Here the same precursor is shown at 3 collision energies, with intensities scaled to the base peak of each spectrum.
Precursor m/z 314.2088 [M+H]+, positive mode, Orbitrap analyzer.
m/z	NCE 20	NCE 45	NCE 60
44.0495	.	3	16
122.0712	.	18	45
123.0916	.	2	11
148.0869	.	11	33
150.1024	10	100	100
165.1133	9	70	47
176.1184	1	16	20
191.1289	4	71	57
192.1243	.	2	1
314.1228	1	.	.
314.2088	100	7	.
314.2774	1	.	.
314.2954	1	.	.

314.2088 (C16H24N7+) dominates at low energy and 150.1024 (C8H12N3+) at high energy.
What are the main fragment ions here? 191.1289 C10H15N4+, 176.1184 C10H14N3+, 165.1133 C8H13N4+, 150.1024 C8H12N3+, 148.0869 C8H10N3+, 122.0712 C6H8N3+, 44.0495 C2H6N+. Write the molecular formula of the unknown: C16H23N7. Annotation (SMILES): CCc1cc(N2CCN(c3ccc(N(C)C)nn3)CC2)ncn1.
